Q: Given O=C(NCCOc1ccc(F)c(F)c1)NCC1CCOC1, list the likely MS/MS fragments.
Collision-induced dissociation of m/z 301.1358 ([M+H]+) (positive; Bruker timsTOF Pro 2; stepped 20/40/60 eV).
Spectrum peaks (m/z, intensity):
x = [83.049,85.065,102.092,109.045,127.036,157.046,171.114,174.073,301.137];
ab = [63,94,667,27,57,23,56,1000,579];
